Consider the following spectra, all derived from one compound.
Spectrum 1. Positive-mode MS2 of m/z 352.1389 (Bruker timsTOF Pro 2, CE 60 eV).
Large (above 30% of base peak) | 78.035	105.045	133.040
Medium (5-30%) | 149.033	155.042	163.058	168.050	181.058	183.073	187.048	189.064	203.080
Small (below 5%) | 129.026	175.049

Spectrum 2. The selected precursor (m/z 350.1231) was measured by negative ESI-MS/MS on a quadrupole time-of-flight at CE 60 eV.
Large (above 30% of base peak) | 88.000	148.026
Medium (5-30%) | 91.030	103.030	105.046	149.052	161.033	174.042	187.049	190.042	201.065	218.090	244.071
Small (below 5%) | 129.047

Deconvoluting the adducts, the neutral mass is 351.1316 from 352.1389 as [M+H]+; 351.1304 from 350.1231 as [M-H]-.
Provide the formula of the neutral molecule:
C16H16F3N5O
Key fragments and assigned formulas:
from the [M-H]- precursor, 218.090 C9H11F3N3-; 161.033 C6H4F3N2-; 105.046 C6H5N2-; 103.030 C6H3N2-; 91.030 C5H3N2-
Enter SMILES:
Cn1cc(C#N)cc1C(=O)N1CCCC(c2ncc(C(F)(F)F)[nH]2)C1
